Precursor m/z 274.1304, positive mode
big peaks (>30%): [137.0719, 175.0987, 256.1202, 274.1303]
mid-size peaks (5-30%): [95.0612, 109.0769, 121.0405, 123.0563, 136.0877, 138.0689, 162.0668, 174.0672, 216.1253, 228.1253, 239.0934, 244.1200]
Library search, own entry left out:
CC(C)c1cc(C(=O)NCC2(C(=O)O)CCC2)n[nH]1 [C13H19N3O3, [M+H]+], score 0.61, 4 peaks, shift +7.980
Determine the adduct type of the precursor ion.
[M+H]+
neutral_monoisotopic_mass:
273.1226
Which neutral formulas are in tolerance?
C13H15N5O2 (+2.0 ppm), C8H16ClN9 (+5.1 ppm), C8H21FN3O4P (-8.2 ppm); 17 CHNOPSFCl formulas within 10 ppm
Candidate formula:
C13H15N5O2
Functional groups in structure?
amide; pyrazole
Translate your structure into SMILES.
Cc1nnccc1C(=O)NC1CCOC1c1ccn[nH]1
Assigned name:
3-methyl-N-[(2S,3S)-2-(1H-pyrazol-5-yl)oxolan-3-yl]pyridazine-4-carboxamide
Which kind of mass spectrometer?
Bruker timsTOF Pro 2
Collision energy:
20 eV
CCS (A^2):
165.9
